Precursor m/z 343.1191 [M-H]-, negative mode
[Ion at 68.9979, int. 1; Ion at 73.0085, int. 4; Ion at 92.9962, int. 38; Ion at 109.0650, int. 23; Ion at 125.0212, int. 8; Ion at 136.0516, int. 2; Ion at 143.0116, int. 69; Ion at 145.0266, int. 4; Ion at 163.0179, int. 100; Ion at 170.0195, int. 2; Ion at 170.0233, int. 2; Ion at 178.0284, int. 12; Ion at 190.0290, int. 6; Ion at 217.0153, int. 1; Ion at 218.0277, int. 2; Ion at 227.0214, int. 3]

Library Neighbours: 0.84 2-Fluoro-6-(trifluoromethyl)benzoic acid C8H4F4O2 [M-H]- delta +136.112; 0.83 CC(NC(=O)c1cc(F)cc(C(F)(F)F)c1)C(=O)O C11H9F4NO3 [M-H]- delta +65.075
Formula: C15H16F4N4O
Fragments: 190.0290 C8H4F4N-, 178.0284 C7H4F4N-, 163.0179 C7H3F4-, 145.0266 C7H4F3-, 143.0116 C7H2F3-, 125.0212 C7H3F2-, 73.0085 C6H-
Groups: amide, aniline nitrogen, benzene ring, pyrazole, trifluoromethyl, aryl fluoride
Smiles: Cc1nn(C)c(C)c1NC(=O)CNc1ccc(F)c(C(F)(F)F)c1
Instrument: Bruker timsTOF Pro 2
Collision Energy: 60 eV
Ccs: 182.7
